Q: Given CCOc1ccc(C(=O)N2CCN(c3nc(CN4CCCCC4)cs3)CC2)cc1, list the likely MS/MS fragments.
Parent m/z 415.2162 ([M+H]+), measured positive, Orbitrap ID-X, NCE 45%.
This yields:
121.0278[6] [C7H5O2+]; 135.0798[7]; 147.0433[17]; 149.0590[32] [C9H9O2+]; 202.0853[5] [C12H12NO2+]; 208.0526[7]; 246.0573[5]; 302.1320[5] [C16H20N3OS+]; 330.1267[100] [C17H20N3O2S+]
